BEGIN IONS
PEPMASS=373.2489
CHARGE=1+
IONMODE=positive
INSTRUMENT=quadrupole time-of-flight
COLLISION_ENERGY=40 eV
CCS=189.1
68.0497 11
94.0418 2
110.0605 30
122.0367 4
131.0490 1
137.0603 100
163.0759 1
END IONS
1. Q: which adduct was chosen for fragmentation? [M+H]+
2. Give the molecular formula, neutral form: C22H32N2O3
3. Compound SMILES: COc1cc(CNC2CCCC(C)C2C)ccc1OCc1c(C)noc1C
